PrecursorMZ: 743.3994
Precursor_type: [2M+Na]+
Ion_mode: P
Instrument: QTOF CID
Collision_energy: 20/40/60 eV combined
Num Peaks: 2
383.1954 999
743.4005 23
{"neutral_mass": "360.2049", "formula": "C20H28N2O4"}
